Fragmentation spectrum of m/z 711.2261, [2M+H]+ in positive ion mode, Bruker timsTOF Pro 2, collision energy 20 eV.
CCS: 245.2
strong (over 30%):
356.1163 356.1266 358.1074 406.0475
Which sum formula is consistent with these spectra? C19H18ClN3O2
Assign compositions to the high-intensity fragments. 356.1163 C19H19ClN3O2+
